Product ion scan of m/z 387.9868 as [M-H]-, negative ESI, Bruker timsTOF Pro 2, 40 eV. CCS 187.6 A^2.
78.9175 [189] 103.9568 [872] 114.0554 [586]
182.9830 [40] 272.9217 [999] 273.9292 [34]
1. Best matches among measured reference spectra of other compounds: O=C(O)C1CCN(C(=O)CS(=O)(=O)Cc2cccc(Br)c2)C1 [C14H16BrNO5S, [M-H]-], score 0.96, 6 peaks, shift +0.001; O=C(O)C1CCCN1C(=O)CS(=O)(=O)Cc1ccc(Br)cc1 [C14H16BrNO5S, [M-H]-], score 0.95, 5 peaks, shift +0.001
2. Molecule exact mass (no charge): 388.9933
3. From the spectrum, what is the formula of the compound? C14H16BrNO5S
4. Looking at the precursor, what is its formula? C14H15BrNO5S-
5. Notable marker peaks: 78.9175 = bromide
6. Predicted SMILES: O=C(O)C1CCN(C(=O)CS(=O)(=O)Cc2ccc(Br)cc2)C1
